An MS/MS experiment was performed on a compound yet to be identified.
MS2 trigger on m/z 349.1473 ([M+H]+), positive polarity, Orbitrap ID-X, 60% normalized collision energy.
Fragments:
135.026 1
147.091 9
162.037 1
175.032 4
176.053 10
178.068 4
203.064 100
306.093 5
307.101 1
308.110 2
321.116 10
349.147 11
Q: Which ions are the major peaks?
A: 321.116 C18H17N4S+, 306.093 C17H14N4S+, 203.064 C11H11N2S+, 175.032 C9H7N2S+, 147.091 C9H11N2+
Q: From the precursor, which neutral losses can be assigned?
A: C2H4 (ethylene) to 321.116
Q: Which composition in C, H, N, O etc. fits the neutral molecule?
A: C20H20N4S
Q: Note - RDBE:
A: 13
Q: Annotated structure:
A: n1cn(-c2nc(C)nc3sc4c(c23)CCCC4)c2cc(C)c(C)cc12
